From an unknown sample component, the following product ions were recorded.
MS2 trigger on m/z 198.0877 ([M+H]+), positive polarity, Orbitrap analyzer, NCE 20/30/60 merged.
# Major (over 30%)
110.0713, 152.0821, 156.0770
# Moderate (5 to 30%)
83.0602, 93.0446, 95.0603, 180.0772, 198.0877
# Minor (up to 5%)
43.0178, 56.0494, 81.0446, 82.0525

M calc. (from [M+H]+): 198.0877 - 1.0073 = 197.0804 Da
How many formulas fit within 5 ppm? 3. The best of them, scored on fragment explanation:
C8H11N3O3 +1.9 ppm, 100%
C6H13F2N3S +3.0 ppm, 14%
C5H12FN3O4 -3.9 ppm, 4%
No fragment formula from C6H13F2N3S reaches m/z 152.0821, yet C8H11N3O3 explains it as C7H10N3O+.
C8H11N3O3 explains the most fragment signal, so it is taken as the formula (+1.9 ppm, 5 rings plus double bonds).
Top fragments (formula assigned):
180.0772 C8H10N3O2+, loss of water (H2O)
156.0770 C6H10N3O2+, loss of ketene (C2H2O)
152.0821 C7H10N3O+, loss of formic acid (or H2O + CO) (CH2O2)
110.0713 C5H8N3+, loss of C3H4O3; histidine immonium
95.0603 C5H7N2+, loss of C3H5NO3
93.0446 C5H5N2+, loss of C3H7NO3
83.0602 C4H7N2+, loss of C4H5NO3
56.0494 C3H6N+, loss of C5H6N2O3
43.0178 C2H3O+, loss of C6H9N3O2
Substructures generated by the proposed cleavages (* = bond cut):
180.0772 *C(=O)C(Cc1cnc[nH]1)NC(C)=O
156.0770 *NC(Cc1cnc[nH]1)C(=O)O
152.0821 *C(Cc1cnc[nH]1)NC(C)=O
110.0713 *NC(*)Cc1cnc[nH]1
npclassifier: Amino acids and Peptides > Small peptides
Producer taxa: Caenorhabditis elegans
Record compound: N-Acetyl-L-histidine [C8H11N3O3] n1c[nH]c(CC(NC(C)=O)C(=O)O)c1
